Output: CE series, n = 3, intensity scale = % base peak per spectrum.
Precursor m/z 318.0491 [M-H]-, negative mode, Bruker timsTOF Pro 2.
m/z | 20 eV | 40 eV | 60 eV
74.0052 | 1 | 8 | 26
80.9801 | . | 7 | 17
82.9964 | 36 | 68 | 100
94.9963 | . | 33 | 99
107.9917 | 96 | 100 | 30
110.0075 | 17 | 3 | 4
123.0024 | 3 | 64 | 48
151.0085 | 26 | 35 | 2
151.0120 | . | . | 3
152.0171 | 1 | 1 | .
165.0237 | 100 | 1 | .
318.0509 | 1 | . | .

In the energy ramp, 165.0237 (C6H5N4S-) starts as the base peak and 82.9964 (C4H3S-) ends as it.
{"formula": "C13H13N5OS2", "name": "2-[5-(thiophen-2-yl)-2H-1,2,3,4-tetrazol-2-yl]-N-[1-(thiophen-2-yl)ethyl]acetamide", "smiles": "CC(NC(=O)Cn1nnc(-c2cccs2)n1)c1cccs1"}
